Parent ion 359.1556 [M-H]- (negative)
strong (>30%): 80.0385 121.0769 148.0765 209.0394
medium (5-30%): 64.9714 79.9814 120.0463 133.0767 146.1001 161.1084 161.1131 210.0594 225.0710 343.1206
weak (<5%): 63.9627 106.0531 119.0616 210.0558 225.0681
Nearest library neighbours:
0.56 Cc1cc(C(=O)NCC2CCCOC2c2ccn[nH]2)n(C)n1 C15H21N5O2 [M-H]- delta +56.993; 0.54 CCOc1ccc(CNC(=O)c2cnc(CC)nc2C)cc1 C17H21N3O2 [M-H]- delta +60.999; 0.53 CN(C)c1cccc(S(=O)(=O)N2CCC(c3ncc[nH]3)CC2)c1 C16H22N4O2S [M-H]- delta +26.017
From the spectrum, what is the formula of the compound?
C18H24N4O2S
Major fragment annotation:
343.1206 C17H19N4O2S-, 210.0594 C10H12NO2S-, 133.0767 C8H9N2-, 121.0769 C7H9N2-, 106.0531 C6H6N2-, 80.0385 C4H4N2-, 79.9814 H2NO2S-, 64.9714 HO2S-
What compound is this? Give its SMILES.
CN1CCCc2ccc(S(=O)(=O)NCC3CCc4nccn4C3)cc21
Title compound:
N-({5H,6H,7H,8H-imidazo[1,2-a]pyridin-6-yl}methyl)-1-methyl-1,2,3,4-tetrahydroquinoline-7-sulfonamide
Instrument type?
Bruker timsTOF Pro 2
CE:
60 eV
Collision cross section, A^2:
192.9
